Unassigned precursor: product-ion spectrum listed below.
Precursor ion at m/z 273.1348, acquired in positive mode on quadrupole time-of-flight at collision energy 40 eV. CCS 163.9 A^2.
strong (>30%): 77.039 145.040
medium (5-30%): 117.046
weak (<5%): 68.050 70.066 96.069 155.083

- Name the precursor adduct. [M+H]+
- Anyone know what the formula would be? C14H16N4O2
- Translate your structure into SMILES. c1(-c2ccccc2)noc(N(C)CC(=O)NC2CC2)n1
